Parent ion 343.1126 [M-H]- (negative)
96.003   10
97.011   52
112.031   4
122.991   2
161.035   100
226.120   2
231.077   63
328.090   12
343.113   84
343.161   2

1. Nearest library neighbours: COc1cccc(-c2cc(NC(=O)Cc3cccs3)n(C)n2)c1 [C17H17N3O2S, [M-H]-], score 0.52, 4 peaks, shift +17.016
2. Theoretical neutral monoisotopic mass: 344.1195
3. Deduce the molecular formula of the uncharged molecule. C18H20N2O3S
4. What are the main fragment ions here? 328.090 C17H16N2O3S-; 231.077 C12H11N2O3-; 161.035 C8H5N2O2-; 97.011 C5H5S-; 96.003 C5H4S-
5. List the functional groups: amide, lactam, benzene ring, thiophene
6. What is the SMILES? CN1C(=O)C(C)(C)COc2ccc(NC(=O)Cc3cccs3)cc21
7. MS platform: Orbitrap ID-X
8. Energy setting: NCE 20/30/60 merged
